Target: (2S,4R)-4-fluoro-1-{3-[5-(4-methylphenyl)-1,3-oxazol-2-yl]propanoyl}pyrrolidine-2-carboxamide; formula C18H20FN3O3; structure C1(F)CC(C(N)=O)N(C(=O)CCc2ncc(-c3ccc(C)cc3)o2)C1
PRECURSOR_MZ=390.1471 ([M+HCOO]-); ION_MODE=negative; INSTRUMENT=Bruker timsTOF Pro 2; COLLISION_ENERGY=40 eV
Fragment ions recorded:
133.065 96
229.097 999
238.122 106
324.134 68
